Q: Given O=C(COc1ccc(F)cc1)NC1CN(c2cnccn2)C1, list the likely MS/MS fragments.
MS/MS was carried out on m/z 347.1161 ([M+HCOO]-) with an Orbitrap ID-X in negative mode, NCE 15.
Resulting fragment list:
# mass/charge | Intensity | assignment
44.9976 | 8 | 
168.0457 | 47 | 
190.0613 | 2 | C9H8N3O2-
243.1041 | 6 | 
301.1096 | 100 | C15H14FN4O2-
